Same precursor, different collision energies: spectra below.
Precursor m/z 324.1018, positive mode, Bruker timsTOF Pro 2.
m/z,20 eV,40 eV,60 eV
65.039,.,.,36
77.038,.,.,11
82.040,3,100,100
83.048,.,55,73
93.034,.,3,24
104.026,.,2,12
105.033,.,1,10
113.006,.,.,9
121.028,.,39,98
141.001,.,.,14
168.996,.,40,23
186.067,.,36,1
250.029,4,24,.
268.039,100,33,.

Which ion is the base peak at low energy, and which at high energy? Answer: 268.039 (C10H10N3O4S+) and 82.040 (C3H4N3+), respectively.
Q: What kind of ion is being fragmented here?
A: [M+H]+
Q: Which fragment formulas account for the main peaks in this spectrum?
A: 268.039 C10H10N3O4S+; 250.029 C10H8N3O3S+; 168.996 C7H5O3S+; 141.001 C6H5O2S+; 121.028 C7H5O2+; 93.034 C6H5O+; 82.040 C3H4N3+; 77.038 C6H5+
Q: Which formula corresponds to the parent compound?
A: C14H17N3O4S
Q: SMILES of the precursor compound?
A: CC(C)(C)n1cc(NS(=O)(=O)c2ccc(C(=O)O)cc2)cn1
